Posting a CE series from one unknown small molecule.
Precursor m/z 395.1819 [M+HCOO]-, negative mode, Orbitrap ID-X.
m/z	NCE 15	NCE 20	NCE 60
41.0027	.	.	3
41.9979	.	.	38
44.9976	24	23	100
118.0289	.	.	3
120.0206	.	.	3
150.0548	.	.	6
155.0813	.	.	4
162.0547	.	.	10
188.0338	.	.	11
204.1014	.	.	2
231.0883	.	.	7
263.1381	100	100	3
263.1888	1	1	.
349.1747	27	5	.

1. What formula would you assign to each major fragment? 188.0338 C10H6NO3-, 162.0547 C9H8NO2-, 44.9976 CHO2-, 41.9979 CNO-
2. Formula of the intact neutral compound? C18H26N2O5
3. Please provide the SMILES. C(C)(C)CC(NC(=O)c1ccc(OC)cc1)C(=O)NCCC(=O)OC
